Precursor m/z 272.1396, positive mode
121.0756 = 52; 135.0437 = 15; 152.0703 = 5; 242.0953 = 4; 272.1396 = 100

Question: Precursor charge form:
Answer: [M+H]+
Question: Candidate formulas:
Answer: C15H17N3O2 (+0.9 ppm), C12H18FN3O3 (-3.3 ppm), C10H18ClN7 (+4.1 ppm); 9 CHNOPSFCl formulas within 5 ppm
Question: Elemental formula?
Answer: C15H17N3O2
Question: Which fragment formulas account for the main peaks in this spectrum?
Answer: 152.0703 C8H10NO2+; 135.0437 C8H7O2+; 121.0756 C7H9N2+
Question: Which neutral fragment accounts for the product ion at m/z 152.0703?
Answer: C7H8N2
Question: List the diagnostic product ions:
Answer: 135.0437 = methylenedioxybenzyl or methoxybenzoyl
Question: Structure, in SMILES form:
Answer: c12[nH]cnc1CCC(NC(=O)c1cccc(OC)c1)C2
Question: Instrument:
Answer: Orbitrap ID-X
Question: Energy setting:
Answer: 20% (normalized)
